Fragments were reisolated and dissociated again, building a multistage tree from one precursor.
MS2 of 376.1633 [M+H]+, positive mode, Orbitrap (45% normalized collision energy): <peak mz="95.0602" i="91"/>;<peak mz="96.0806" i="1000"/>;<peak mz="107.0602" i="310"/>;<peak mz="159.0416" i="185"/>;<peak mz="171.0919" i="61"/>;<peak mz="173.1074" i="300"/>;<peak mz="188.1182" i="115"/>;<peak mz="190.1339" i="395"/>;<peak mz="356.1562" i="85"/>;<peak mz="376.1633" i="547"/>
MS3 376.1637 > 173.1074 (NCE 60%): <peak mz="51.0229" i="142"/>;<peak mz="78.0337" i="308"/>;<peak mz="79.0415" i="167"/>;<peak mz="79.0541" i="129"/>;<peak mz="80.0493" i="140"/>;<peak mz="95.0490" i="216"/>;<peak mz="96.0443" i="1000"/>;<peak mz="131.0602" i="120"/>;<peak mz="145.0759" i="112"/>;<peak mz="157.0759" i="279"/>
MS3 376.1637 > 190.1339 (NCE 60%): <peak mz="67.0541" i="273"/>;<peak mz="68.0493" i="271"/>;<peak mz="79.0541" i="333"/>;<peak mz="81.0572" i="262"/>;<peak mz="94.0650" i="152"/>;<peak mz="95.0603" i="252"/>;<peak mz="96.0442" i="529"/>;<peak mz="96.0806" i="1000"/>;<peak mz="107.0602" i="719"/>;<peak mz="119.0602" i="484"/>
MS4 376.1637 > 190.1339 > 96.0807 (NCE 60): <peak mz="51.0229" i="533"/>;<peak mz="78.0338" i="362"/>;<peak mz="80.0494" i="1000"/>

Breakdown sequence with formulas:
C20H21F3N3O+ -(C9H8F3NO)-> C11H13N2+
C20H21F3N3O+ -(C9H5F3O)-> C11H16N3+ -(C5H6N2)-> C6H10N+
{"formula": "C20H20F3N3O", "smiles": "O=C(Cc1cccc(C(F)(F)F)c1)N1CCC2CN(c3ccccn3)CC21", "name": "1-[5-(pyridin-2-yl)-octahydropyrrolo[3,4-b]pyrrol-1-yl]-2-[3-(trifluoromethyl)phenyl]ethan-1-one"}
